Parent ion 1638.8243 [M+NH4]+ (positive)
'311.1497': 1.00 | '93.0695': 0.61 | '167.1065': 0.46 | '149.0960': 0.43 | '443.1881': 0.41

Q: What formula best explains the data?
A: C78H124O35
Q: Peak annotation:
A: 167.1065 C10H15O2+; 149.0960 C10H13O+
Q: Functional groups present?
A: ester, alcohol, glycoside
Q: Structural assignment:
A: C=CC(C)(O)CCC=C(C)C(=O)OC1C(O)C(CO)OC(OC(=O)C23CCC(C)(C)CC2C2=CCC4C5(C)CCC(OC6OC(COC7OCC(O)C(O)C7OC7OCC(O)C(O)C7O)C(O)C(O)C6O)C(C)(C)C5CCC4(C)C2(C)CC3)C1OC1OC(C)C(OC2OCC(O)C(OC3OCC(O)C(O)C3O)C2O)C(O)C1O
Q: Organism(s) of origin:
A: Gleditsia sinensis
Q: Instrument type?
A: Orbitrap ID-X
Q: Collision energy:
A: stepped or merged NCE 15/20/60
